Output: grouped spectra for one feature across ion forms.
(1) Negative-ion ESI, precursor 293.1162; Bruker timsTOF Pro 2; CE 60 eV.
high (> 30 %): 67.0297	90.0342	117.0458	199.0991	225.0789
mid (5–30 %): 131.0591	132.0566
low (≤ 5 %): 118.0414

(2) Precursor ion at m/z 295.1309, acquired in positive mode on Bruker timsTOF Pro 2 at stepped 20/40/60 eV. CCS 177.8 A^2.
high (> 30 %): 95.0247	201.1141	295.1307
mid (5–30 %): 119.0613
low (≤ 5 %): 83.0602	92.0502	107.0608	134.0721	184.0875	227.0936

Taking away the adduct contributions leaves 294.1235 from 293.1162 as [M-H]-, 294.1236 from 295.1309 as [M+H]+.
- Neutral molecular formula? C15H14N6O
- Which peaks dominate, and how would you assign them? from the [M-H]- precursor, 225.0789 C12H9N4O-; 199.0991 C11H11N4-; 90.0342 C6H4N-; 67.0297 C3H3N2-
- SMILES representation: O=C(Nc1cccc(-c2nc(C3CC3)n[nH]2)c1)c1cn[nH]c1
